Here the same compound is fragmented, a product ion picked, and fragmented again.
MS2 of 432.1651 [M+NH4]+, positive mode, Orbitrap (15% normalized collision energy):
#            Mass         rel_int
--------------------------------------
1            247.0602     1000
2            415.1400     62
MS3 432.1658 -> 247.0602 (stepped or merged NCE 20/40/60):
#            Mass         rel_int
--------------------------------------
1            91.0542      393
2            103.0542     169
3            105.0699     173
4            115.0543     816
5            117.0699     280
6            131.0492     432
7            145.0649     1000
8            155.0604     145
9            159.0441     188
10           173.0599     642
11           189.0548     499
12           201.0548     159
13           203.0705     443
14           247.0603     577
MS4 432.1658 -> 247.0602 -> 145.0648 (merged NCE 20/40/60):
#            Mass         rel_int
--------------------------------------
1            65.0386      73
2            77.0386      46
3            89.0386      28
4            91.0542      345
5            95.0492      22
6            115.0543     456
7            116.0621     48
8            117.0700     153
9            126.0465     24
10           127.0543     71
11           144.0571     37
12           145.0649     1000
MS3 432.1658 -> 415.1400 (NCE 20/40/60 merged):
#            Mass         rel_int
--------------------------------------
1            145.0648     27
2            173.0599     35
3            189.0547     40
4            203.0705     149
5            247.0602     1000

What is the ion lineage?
C22H26NO8+ -(C9H15NO3)-> C13H11O5+ -(C3H2O4)-> C10H9O+
C22H26NO8+ -(H3N)-> C22H23O8+
- What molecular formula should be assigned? C22H22O8
- Any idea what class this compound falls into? Lignans, neolignans and related compounds / Lignan lactones
- What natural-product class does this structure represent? Shikimates and Phenylpropanoids / Lignans / Arylnaphthalene and aryltetralin lignans
- Annotation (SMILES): COc1cc(C2c3cc4c(c(O)c3CC3COC(=O)C32)OCO4)cc(OC)c1OC
- Library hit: beta-Peltatin
- Natural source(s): Podophyllum peltatum, Sinopodophyllum hexandrum and others
